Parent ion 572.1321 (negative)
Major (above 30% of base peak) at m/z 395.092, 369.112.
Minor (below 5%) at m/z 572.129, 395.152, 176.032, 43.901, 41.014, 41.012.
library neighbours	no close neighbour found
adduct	[M-H]-
formula	C25H22F3N7O4S
precursor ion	C25H21F3N7O4S-
class	Amines
smiles	CN(c1ccc(NC(=O)Nc2ccc(OC(F)(F)F)cc2)cc1)c1ccnc(Nc2cccc(S(N)(=O)=O)c2)n1
instrument	Orbitrap ID-X
collision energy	NCE 20
